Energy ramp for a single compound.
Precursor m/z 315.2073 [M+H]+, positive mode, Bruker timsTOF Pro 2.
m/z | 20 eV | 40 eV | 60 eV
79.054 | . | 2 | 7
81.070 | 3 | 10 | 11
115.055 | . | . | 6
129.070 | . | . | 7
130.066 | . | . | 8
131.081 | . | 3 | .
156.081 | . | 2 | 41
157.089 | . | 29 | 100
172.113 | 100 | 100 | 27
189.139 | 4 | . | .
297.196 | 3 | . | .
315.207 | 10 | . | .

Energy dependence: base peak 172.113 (C12H14N+) at low CE -> 157.089 (C11H11N+) at high CE.
MS2 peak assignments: 172.113 C12H14N+; 157.089 C11H11N+; 156.081 C11H10N+; 81.070 C6H9+
Composition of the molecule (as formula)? C19H26N2O2
Enter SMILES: Cn1cc(CCNC(=O)C2CCC(O)CC2)c2ccc(C)cc21
